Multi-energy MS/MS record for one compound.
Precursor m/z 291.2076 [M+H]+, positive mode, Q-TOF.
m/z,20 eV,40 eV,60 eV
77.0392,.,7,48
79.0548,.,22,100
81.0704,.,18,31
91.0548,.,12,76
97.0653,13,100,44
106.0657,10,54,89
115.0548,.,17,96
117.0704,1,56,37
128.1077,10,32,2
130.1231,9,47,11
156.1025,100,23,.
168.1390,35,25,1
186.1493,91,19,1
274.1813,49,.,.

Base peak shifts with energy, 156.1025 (C8H14NO2+) first, then 79.0548 (C6H7+) at the top of the ramp.
Q: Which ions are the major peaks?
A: 274.1813 C17H24NO2+, 186.1493 C10H20NO2+, 168.1390 C10H18NO+, 156.1025 C8H14NO2+, 130.1231 C7H16NO+, 128.1077 C7H14NO+, 117.0704 C9H9+, 115.0548 C9H7+
Q: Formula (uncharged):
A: C17H26N2O2
Q: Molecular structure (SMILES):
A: CC(C(=O)N(C)CC1CCCCO1)C(N)c1ccccc1
